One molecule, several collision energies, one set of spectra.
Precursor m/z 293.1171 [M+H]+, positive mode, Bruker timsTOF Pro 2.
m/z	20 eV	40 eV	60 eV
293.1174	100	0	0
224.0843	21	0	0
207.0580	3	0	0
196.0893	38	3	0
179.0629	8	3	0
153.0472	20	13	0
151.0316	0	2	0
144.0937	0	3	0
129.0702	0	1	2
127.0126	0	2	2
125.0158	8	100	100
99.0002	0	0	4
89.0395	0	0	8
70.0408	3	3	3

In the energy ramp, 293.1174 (C14H18ClN4O+) starts as the base peak and 125.0158 (C7H6Cl+) ends as it.
1. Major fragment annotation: 224.0843 C12H15ClNO+; 196.0893 C11H15ClN+; 153.0472 C9H10Cl+; 125.0158 C7H6Cl+
2. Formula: C14H17ClN4O
3. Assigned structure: CC(Cc1ccc(Cl)cc1)NC(=O)C(C)n1cncn1
